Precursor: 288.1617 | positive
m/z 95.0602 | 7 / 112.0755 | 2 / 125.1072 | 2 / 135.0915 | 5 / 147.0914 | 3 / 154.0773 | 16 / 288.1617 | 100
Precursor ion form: [M+H]+
Composition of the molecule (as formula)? C15H18FN5
Major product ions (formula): 154.0773 C7H9FN3+; 135.0915 C8H11N2+; 95.0602 C5H7N2+
Which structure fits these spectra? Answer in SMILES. Cc1cc(C)nc(C2CN(c3nc(C)nc(C)c3F)C2)n1
State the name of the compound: 4-[3-(4,6-dimethylpyrimidin-2-yl)azetidin-1-yl]-5-fluoro-2,6-dimethylpyrimidine
MS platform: Orbitrap ID-X
Collision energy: NCE 20%
